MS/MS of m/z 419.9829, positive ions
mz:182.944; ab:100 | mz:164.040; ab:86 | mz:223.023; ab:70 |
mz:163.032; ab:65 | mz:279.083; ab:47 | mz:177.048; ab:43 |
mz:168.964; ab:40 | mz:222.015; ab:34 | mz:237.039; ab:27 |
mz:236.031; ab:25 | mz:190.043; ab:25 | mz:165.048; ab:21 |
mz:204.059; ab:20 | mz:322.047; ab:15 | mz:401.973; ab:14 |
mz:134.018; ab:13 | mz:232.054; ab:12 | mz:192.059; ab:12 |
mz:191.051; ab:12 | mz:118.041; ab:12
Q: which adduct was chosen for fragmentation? [M+H]+
What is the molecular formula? C17H14BrN3OS2
Fragment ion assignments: 322.047 C17H12N3S2+; 236.031 C10H10N3S2+; 223.023 C9H9N3S2+; 222.015 C9H8N3S2+; 190.043 C9H8N3S+; 182.944 C7H4BrO+; 177.048 C9H9N2S+; 168.964 C7H6Br+
Report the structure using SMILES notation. Nc1nc(SCC(=O)c2ccc(Br)cc2)nc2sc3c(c12)CCC3
Which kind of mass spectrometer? Orbitrap ID-X
Collision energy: 60% (normalized)
